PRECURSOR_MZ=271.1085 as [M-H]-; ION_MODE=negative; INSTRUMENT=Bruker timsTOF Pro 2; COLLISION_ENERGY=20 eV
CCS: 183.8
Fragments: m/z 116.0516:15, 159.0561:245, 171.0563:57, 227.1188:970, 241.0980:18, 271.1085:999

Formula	C15H16N2O3
Name	1-(1H-indole-5-carbonyl)-3-methylpyrrolidine-3-carboxylic acid
Smiles	CC1(C(=O)O)CCN(C(=O)c2ccc3[nH]ccc3c2)C1
